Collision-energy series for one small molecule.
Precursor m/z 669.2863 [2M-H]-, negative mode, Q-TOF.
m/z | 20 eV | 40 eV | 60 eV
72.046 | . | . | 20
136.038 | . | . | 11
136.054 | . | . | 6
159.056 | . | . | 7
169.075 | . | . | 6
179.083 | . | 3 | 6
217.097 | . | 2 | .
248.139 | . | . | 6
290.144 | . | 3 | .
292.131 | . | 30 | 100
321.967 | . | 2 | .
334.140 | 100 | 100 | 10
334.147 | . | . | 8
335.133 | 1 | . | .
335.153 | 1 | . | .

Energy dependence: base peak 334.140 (C16H20N3O5-) at low CE -> 292.131 (C14H18N3O4-) at high CE.
Annotate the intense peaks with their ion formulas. 334.140 C16H20N3O5-; 292.131 C14H18N3O4-; 72.046 C3H6NO-. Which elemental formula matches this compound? C16H21N3O5. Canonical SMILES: CC(=O)N(CC(=O)O)CC1CN(C(=O)c2cncc(C)c2)CCO1.
